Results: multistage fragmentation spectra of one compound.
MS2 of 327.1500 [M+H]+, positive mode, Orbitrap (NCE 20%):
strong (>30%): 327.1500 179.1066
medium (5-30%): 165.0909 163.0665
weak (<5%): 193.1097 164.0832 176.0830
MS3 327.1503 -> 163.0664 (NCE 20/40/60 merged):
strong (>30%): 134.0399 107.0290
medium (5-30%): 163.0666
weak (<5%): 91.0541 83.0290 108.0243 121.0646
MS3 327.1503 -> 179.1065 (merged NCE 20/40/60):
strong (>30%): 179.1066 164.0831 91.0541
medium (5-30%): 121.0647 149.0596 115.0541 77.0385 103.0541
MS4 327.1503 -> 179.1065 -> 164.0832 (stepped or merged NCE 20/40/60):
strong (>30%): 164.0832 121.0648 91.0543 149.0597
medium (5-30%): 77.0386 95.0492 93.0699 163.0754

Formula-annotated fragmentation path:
C19H20FN2O2+ -(C10H12O2)-> C9H8FN2+
C19H20FN2O2+ -(C8H5FN2)-> C11H15O2+ -(CH3)-> C10H12O2+
Formula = C19H19FN2O2
Smiles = C(#N)c1ccc(CN2CCc3cc(OC)c(OC)cc3C2)c(F)c1
